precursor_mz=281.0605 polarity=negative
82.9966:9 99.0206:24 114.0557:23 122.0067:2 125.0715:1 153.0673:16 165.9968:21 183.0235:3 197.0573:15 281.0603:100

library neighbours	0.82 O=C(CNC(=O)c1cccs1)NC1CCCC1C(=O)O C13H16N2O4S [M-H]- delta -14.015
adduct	[M-H]-
neutral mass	282.0674
candidate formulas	C12H14N2O4S (+1.2 ppm), C11H12FN4O2P (-1.5 ppm), C14H12F2O4 (-9.2 ppm); 46 CHNOPSFCl formulas within 10 ppm
formula	C12H14N2O4S
smiles	O=C(CNC(=O)c1cccs1)NC1CC(C(=O)O)C1
instrument	Bruker timsTOF Pro 2
collision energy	stepped 20/40/60 eV
ccs	162.0
